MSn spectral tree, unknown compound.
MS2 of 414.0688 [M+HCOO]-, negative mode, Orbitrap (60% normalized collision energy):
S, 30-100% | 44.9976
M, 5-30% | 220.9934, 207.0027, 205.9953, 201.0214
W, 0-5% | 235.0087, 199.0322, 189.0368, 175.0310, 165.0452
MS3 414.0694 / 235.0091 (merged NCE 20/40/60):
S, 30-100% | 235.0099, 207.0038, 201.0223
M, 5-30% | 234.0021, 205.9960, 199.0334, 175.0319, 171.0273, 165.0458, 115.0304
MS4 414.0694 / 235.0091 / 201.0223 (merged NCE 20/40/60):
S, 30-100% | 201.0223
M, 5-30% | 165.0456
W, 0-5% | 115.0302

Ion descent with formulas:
C20H17ClN3O3S-, minus C9H9NO3 gives C11H8ClN2S-, minus H2S gives C11H6ClN2-
FORMULA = C19H16ClN3OS
SMILES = O=C(CSc1ccc(-c2ccc(Cl)cc2)nn1)NCc1ccccc1
